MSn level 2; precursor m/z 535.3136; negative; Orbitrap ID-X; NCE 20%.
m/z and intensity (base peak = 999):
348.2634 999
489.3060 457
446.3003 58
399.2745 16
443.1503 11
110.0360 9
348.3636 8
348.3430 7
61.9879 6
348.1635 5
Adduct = [M+HCOO]-
Formula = C26H42N4O5
Smiles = CCCCCCCCCCCCCCCC(=O)Nc1ccn(C2OC(CO)C(O)C2C#N)c(=O)n1
Name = Sapacitabine
